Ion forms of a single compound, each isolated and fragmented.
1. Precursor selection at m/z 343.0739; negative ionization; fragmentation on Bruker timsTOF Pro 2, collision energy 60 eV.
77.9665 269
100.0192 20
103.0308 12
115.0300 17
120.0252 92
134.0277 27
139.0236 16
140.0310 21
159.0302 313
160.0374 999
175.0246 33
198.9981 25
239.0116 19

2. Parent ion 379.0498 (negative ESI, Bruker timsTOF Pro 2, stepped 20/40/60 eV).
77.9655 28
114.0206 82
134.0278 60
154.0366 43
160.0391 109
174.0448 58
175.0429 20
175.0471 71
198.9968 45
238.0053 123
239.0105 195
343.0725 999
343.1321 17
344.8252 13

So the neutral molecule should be 344.0812 from 343.0739 as [M-H]-, 344.0804 from 379.0498 as [M+Cl]-.
Question: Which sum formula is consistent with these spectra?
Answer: C15H15F3N2O2S
Question: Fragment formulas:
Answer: from the [M+Cl]- precursor, 343.0725 C15H14F3N2O2S-; 160.0391 C7H5F3N-
Question: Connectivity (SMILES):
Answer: Cc1ccccc1CNc1ccc(S(N)(=O)=O)c(C(F)(F)F)c1
Question: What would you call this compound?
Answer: 4-{[(2-methylphenyl)methyl]amino}-2-(trifluoromethyl)benzene-1-sulfonamide
